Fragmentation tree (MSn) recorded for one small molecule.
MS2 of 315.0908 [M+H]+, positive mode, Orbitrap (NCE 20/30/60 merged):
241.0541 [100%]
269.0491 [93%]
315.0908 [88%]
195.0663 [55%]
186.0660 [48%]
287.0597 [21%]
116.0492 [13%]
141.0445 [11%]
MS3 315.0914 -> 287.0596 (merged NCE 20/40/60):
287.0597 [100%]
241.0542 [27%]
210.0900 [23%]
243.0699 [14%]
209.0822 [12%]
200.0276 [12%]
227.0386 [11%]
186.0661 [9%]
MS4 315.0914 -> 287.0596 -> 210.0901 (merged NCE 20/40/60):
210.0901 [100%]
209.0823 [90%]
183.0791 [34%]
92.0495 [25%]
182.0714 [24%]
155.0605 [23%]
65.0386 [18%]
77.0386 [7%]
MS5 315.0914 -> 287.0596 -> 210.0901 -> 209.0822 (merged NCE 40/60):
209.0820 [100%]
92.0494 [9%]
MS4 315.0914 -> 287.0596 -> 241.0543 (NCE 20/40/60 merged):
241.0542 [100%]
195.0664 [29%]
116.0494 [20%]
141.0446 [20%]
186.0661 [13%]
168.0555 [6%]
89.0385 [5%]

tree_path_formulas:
C15H15N4O2S+ -(C2H4)-> C13H11N4O2S+ -(CH2O2)-> C12H9N4S+
FORMULA: C15H14N4O2S
SMILES: CCOC(=O)CSc1ncnc2c1cnn2-c1ccccc1
